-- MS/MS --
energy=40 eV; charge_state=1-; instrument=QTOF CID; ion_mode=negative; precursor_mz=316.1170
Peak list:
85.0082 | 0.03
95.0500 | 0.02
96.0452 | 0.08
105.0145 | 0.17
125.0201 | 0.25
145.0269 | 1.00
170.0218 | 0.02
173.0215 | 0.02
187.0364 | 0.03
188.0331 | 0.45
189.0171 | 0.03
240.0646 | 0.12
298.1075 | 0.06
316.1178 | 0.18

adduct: [M-H]-
formula: C15H18F3NO3
groups: amide, alcohol, benzene ring, aryl fluoride
smiles: O=C(NC1(CCO)CCOCC1)c1ccc(F)c(C(F)F)c1
